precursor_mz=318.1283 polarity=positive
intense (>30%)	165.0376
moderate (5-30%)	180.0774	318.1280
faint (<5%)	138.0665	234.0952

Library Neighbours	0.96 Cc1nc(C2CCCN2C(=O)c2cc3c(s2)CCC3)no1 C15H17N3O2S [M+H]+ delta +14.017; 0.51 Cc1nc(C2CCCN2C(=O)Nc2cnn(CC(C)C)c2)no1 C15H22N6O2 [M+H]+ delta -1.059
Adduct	[M+H]+
Neutral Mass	317.1198
Candidate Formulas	C16H19N3O2S (+3.9 ppm), C10H22Cl2FN5O (+7.8 ppm), C17H20NO3P (+9.3 ppm); 50 CHNOPSFCl formulas within 10 ppm
Formula	C16H19N3O2S
Precursor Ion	C16H20N3O2S+
Fragments	180.0774 C8H10N3O2+, 165.0376 C9H9OS+
Smiles	Cc1nc(C2CCCN2C(=O)c2cc3c(s2)CCCC3)no1
Instrument	Bruker timsTOF Pro 2
Collision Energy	20 eV
Ccs	173.0
